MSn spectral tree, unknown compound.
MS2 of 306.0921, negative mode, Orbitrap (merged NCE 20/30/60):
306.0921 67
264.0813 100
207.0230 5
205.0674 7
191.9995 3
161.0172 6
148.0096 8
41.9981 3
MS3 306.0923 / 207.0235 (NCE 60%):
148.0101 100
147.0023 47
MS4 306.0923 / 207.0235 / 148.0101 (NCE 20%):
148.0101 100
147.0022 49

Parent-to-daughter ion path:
C14H16N3O3S-, minus C5H9NO gives C9H7N2O2S-, minus C2H3O2 gives C7H4N2S-
{"adduct": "[M-H]-", "formula": "C14H17N3O3S", "smiles": "COC(=O)c1cnc(NCCCNC(C)=O)c2ccsc12"}
